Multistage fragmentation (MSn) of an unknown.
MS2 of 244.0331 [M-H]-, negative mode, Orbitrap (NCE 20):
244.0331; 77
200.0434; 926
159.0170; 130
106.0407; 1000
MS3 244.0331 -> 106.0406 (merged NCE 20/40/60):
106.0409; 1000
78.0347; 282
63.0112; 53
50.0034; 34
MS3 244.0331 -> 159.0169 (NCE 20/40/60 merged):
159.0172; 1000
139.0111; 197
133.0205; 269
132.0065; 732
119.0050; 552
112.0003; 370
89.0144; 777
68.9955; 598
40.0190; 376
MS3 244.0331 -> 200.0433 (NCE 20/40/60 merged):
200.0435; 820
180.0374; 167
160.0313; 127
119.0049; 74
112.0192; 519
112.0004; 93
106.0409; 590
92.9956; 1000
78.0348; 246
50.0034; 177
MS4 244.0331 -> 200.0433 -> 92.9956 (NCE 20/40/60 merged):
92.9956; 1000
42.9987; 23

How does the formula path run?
C9H5F3N3O2- -(CO2)-> C8H5F3N3-
Suggest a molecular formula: C9H6F3N3O2. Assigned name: 2-methyl-7-(trifluoromethyl)pyrazolo[1,5-a]pyrimidine-5-carboxylic acid. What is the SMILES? Cc1cc2nc(C(=O)O)cc(C(F)(F)F)n2n1.
